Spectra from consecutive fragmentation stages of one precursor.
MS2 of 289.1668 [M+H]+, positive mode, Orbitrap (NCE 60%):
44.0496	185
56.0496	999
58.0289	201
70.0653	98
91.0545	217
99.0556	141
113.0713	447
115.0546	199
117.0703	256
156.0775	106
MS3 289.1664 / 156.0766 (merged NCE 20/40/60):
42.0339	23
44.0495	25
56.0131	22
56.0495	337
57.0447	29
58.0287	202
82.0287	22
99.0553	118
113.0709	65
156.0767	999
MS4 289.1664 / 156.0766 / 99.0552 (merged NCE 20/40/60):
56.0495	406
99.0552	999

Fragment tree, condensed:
C15H21N4O2+, minus C9H11N gives C6H10N3O2+, minus C2H3NO gives C4H7N2O+
Question: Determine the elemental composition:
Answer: C15H20N4O2
Question: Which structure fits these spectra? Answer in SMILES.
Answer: CNC(=O)NC1CN(C(=O)NC2CC2c2ccccc2)C1
